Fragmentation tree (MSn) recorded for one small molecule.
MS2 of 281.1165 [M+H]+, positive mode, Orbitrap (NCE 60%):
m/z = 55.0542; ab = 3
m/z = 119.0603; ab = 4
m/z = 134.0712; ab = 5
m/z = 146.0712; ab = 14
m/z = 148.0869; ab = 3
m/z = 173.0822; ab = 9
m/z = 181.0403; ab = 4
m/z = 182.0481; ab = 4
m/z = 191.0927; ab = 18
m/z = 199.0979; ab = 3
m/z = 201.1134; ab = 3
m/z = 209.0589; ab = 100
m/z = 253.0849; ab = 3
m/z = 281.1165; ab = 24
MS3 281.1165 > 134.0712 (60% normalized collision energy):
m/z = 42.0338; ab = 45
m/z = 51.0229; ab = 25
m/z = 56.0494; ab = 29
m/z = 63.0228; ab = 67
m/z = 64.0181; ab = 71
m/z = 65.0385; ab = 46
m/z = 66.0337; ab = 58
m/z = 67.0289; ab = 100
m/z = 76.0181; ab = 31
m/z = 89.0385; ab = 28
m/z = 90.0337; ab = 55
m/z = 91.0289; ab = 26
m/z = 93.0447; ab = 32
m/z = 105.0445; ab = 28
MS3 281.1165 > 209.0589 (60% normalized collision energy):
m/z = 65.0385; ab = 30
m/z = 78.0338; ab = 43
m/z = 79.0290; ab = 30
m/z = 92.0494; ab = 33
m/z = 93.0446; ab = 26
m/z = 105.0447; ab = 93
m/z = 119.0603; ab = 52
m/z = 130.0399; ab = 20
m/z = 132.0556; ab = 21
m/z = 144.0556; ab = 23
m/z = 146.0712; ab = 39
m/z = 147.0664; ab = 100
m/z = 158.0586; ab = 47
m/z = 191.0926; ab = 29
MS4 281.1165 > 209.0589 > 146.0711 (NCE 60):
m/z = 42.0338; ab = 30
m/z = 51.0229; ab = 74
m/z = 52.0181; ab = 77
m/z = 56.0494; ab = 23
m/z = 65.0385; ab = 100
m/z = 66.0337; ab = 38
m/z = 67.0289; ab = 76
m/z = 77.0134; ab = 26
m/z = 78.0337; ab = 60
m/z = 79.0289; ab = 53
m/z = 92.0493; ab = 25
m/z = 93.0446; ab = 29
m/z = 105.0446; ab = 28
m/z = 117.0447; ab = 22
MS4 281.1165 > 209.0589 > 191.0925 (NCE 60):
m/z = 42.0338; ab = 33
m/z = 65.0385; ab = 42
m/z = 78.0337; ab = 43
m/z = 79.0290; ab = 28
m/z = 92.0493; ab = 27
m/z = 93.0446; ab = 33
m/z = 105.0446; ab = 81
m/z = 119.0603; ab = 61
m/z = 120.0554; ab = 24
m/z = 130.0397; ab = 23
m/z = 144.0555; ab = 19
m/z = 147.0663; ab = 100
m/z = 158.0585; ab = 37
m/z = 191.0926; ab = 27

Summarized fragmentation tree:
C13H18ClN4O+ -(C4H8O)-> C9H10ClN4+ -(CH2ClN)-> C8H8N3+
FORMULA	C13H17ClN4O
SMILES	Clc1cc(N2CCC(O)CC2)nc2c1c(C)nn2C
